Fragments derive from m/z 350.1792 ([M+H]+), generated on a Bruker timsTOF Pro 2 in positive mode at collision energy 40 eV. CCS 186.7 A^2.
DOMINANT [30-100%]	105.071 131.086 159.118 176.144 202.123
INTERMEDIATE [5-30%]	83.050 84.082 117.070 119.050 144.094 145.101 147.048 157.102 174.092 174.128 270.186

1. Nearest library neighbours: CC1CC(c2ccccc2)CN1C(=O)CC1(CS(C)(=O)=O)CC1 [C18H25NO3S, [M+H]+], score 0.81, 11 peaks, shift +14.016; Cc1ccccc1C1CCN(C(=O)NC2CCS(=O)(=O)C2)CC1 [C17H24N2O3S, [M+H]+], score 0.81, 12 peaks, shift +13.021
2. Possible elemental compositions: C14H22F3N5O2 (-1.8 ppm), C19H27NO3S (+2.2 ppm), C10H26F2N5O4P (+8.2 ppm); 39 CHNOPSFCl formulas within 10 ppm
3. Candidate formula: C19H27NO3S
4. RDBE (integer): 7
5. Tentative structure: Cc1ccccc1C1CCN(C(=O)CC2(CS(C)(=O)=O)CC2)CC1
